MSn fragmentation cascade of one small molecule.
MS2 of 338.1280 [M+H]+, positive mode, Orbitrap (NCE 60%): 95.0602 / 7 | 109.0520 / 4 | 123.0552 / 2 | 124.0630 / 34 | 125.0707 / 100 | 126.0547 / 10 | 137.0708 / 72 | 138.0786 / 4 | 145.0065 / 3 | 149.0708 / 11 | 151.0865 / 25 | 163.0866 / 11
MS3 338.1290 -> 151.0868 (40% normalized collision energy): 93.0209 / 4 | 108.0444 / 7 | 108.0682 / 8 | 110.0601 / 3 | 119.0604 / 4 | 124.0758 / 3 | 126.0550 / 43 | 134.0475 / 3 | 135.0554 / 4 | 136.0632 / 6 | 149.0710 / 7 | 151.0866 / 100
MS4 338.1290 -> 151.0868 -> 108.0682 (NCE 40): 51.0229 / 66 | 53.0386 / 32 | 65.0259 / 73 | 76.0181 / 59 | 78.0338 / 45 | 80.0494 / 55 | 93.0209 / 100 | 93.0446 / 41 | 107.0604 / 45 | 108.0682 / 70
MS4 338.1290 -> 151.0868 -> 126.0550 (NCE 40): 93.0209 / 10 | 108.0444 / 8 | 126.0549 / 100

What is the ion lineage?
C14H20N5O3S+ -(C6H9N3O2S)-> C8H11N2O+ -(C2H3O)-> C6H8N2+
Q: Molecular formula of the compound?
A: C14H19N5O3S
Q: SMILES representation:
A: COc1ccnc(N2CCN(S(=O)(=O)c3cn[nH]c3C)CC2)c1
